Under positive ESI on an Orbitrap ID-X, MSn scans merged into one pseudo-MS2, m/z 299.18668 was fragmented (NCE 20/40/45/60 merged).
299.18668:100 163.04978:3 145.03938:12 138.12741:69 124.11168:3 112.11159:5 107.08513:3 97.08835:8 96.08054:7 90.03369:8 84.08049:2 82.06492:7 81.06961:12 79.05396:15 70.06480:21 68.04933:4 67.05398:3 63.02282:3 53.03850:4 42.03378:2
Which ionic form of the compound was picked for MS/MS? [M+H]+
Assigned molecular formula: C17H22N4O
Precursor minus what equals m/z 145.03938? C9H18N2
Which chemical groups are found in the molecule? amide; tertiary amine; benzene ring; piperidine; pyrazole
Write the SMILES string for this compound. C12CCCC(CC(NC(=O)c3n[nH]c4ccccc34)C1)N2C
